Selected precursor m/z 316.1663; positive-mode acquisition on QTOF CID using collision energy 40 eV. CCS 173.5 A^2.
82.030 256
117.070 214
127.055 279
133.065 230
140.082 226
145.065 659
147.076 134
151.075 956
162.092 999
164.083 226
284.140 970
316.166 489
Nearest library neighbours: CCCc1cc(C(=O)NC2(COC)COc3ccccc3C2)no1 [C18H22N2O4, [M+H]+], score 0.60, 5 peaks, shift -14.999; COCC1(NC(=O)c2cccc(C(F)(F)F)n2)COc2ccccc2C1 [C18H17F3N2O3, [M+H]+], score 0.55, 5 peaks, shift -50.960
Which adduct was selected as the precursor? [M+H]+
Possible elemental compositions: C10H21N9OS (+0.1 ppm), C17H21N3O3 (+2.3 ppm), C14H28ClF2NS (-2.8 ppm); 34 CHNOPSFCl formulas within 10 ppm
Predicted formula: C17H21N3O3
Write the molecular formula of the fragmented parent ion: C17H22N3O3+
Peak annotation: 284.140 C16H18N3O2+; 164.083 C8H10N3O+; 162.092 C10H12NO+; 145.065 C10H9O+; 140.082 C6H10N3O+; 133.065 C9H9O+; 127.055 C10H7+; 117.070 C9H9+
Report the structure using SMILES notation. COCc1nc(OC)cc(N2CCc3ccc(O)cc3CC2)n1
